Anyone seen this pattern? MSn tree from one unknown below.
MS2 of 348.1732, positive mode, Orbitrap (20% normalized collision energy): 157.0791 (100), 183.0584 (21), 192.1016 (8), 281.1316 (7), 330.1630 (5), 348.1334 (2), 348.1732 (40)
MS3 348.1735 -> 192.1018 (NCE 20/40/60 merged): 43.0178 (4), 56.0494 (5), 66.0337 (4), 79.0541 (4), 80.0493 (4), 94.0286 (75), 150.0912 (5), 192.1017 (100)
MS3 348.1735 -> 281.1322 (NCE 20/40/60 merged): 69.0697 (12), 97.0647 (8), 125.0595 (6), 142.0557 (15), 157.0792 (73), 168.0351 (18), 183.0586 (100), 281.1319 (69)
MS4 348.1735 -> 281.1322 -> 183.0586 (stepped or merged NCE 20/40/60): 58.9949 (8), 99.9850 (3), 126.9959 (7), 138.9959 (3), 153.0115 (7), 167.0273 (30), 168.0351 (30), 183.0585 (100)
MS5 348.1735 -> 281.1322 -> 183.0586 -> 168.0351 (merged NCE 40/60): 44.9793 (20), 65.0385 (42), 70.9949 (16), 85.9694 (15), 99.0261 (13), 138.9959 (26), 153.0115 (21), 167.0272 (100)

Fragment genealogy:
C18H26N3O2S+ -(C7H12N2S)-> C11H14NO2+
C18H26N3O2S+ -(C4H5N)-> C14H21N2O2S+ -(C6H10O)-> C8H11N2OS+ -(CH3)-> C7H8N2OS+
Q: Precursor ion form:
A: [M+H]+
Q: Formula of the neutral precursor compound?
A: C18H25N3O2S
Q: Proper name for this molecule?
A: N-(4-tert-butyl-1,3-thiazol-2-yl)-2-[4-(1H-pyrrol-1-yl)tetrahydro-2H-pyran-4-yl]acetamide
Q: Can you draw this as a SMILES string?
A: CC(C)(C)c1csc(NC(=O)CC2(n3cccc3)CCOCC2)n1
